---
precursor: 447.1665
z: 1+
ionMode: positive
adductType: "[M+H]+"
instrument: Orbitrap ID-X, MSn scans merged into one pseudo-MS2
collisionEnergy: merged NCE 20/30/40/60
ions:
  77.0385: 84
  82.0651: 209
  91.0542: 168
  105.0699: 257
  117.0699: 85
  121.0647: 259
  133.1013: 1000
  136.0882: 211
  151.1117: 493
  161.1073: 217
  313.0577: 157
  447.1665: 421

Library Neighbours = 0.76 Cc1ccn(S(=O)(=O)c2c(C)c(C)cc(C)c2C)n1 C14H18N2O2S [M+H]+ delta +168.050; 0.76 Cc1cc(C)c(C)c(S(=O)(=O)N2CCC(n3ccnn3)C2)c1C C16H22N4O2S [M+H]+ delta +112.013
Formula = C19H25F3N4O3S
Diagnostic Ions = 77.0385 = phenyl
Groups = sulfonamide; benzene ring; piperidine; trifluoromethyl
Smiles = Cc1cc(C)c(C)c(S(=O)(=O)N2CCC(n3nc(C(F)(F)F)n(C)c3=O)CC2)c1C
